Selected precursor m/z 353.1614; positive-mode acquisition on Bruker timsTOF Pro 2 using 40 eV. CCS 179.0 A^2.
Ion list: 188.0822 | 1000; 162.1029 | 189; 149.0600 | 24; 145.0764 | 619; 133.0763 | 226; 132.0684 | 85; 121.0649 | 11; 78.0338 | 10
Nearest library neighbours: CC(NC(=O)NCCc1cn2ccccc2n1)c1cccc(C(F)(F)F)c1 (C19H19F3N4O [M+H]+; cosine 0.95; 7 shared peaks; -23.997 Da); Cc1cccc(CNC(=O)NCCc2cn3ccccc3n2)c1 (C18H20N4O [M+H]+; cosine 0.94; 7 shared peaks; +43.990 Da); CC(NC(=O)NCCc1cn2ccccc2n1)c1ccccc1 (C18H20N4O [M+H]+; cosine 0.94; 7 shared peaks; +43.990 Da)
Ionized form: [M+H]+
Formula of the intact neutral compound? C19H20N4O3
Which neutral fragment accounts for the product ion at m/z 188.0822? C9H11NO2
Deduced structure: COC(=O)c1ccc(CNC(=O)NCCc2cn3ccccc3n2)cc1
Compound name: methyl 4-({[(2-{imidazo[1,2-a]pyridin-2-yl}ethyl)carbamoyl]amino}methyl)benzoate
